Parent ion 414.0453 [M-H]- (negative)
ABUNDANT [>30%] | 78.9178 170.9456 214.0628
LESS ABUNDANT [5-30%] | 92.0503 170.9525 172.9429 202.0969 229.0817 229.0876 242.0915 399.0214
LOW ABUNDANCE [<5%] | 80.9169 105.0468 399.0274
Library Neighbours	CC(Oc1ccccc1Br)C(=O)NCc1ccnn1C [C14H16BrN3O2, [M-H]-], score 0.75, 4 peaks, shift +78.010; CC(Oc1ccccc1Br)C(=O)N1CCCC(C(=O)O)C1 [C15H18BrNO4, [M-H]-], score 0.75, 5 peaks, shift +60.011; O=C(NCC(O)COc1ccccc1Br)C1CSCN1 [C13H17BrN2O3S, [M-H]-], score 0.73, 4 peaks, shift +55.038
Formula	C19H18BrN3O3
Fragments	399.0214 C18H14BrN3O3-; 242.0915 C13H12N3O2-; 214.0628 C11H8N3O2-; 202.0969 C11H12N3O-; 170.9456 C6H4BrO-; 78.9178 Br-
Smiles	Cc1c(NC(=O)COc2ccc(Br)cc2)c(=O)n(-c2ccccc2)n1C
Instrument	Bruker timsTOF Pro 2
Collision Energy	stepped 20/40/60 eV
Ccs	197.6
